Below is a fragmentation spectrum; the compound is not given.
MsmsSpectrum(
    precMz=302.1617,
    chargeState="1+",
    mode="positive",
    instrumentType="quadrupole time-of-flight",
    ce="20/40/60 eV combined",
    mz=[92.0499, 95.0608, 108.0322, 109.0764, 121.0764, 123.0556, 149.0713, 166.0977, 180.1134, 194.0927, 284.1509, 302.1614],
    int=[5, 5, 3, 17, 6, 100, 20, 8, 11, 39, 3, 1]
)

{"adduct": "[M+H]+", "neutral_mass": "301.1539", "precursor_ion": "C15H20N5O2+", "fragments": "194.0927 C9H12N3O2+; 180.1134 C9H14N3O+; 149.0713 C8H9N2O+; 123.0556 C6H7N2O+; 109.0764 C6H9N2+", "formula": "C15H19N5O2", "rdbe": "9", "groups": "amide; pyridine; pyrazole", "smiles": "CCc1[nH]ncc1C(=O)N(C)CC(=O)Nc1cc(C)ccn1"}
